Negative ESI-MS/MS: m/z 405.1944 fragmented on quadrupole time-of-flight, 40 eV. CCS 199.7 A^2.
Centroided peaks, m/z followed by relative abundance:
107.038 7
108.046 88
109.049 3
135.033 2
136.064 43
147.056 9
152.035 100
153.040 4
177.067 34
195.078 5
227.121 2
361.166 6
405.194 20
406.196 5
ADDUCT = [M-H]-
FORMULA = C23H26N4O3
SMILES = Cc1cc(=O)c(C(=O)N2CCOCC2c2c(C)nn(Cc3ccccc3)c2C)c[nH]1
